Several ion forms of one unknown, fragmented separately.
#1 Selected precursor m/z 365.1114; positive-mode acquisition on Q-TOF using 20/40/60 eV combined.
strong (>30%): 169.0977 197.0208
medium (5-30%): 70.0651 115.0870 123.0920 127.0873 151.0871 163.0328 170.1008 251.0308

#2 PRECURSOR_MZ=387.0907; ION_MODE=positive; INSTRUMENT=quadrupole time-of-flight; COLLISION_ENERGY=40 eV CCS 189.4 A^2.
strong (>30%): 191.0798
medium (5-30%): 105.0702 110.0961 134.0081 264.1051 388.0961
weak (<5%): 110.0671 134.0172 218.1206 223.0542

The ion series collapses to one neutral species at 364.1041 from 365.1114 as [M+H]+; 364.1015 from 387.0907 as [M+Na]+.
Elemental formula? C16H20N4O2S2
Fragmentation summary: from the [M+H]+ precursor, 197.0208 C8H9N2S2+; 169.0977 C8H13N2O2+; 151.0871 C8H11N2O+; 127.0873 C6H11N2O+; 123.0920 C7H11N2+
Give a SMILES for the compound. Cc1sc2ncnc(SCCC(=O)NC3CCCNC3=O)c2c1C
